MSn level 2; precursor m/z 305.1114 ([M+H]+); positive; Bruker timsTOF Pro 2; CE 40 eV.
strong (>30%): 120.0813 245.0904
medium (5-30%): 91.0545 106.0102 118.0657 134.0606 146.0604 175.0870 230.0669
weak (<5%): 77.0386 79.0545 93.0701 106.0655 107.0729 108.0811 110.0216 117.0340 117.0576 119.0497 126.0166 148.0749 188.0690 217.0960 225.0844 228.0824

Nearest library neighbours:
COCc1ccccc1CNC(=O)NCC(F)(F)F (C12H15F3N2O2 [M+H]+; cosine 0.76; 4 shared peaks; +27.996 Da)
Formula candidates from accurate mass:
C13H15F3N2O3 (+2.1 ppm), C10H17ClN6O3 (-3.1 ppm), C12H17FN2O6 (-9.7 ppm); 47 CHNOPSFCl formulas within 10 ppm
Write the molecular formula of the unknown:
C13H15F3N2O3
Formula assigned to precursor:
C13H16F3N2O3+
Which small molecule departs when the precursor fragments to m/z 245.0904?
C2H4O2
Equivalents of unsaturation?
6
functional_groups:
ester; amide; methoxy; aniline nitrogen; benzene ring; trifluoromethyl
Canonical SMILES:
COC(=O)CNc1cc(C(=O)NCC(F)(F)F)ccc1C
